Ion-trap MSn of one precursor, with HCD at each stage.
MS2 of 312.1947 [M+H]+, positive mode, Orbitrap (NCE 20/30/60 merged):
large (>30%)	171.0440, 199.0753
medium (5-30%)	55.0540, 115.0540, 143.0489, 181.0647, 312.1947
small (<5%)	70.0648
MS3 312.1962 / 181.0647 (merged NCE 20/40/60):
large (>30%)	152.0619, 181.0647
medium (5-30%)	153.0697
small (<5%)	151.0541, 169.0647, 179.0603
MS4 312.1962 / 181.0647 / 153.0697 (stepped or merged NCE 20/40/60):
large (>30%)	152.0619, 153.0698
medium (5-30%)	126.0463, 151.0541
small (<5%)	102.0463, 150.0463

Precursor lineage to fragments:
C20H26NO2+, minus C7H17NO gives C13H9O+, minus CO gives C12H9+
Neutral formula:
C20H25NO2
Annotated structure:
CCOc1ccc2ccccc2c1C(=O)NC1CCCCCC1
